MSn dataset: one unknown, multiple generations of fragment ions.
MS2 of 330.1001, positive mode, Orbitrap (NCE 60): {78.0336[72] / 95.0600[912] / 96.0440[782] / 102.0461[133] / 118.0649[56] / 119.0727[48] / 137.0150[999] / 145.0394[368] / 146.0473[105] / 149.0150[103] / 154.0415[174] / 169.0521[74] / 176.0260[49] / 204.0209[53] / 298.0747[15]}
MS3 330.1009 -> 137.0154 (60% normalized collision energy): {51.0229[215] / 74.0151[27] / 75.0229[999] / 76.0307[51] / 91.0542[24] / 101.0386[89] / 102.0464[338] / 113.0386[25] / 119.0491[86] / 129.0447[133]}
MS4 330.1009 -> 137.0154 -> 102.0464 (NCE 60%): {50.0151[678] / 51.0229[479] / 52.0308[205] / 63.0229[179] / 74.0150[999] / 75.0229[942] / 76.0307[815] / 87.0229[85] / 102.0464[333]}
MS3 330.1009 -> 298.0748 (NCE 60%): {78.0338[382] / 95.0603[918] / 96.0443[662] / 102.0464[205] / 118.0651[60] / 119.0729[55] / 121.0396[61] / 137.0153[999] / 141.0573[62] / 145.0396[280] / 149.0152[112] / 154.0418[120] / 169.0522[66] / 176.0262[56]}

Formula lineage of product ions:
C17H17ClN3O2+ -(C9H11N3O2)-> C8H6Cl+ -(Cl)-> C8H6+
C17H17ClN3O2+ -(CH4O)-> C16H13ClN3O+
adduct: [M+H]+
formula: C17H16ClN3O2
smiles: COC(CNc1cc(=O)n2ccccc2n1)c1ccccc1Cl
